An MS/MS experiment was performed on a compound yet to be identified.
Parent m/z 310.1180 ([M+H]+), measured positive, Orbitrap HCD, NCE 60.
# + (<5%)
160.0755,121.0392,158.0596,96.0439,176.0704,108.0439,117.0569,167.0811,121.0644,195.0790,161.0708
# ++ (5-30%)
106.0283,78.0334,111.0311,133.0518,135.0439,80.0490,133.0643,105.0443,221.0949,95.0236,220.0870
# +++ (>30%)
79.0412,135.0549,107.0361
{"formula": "C17H15N3O3", "smiles": "COc1ccc(-c2cc(CNC(=O)c3ccncc3)no2)cc1"}
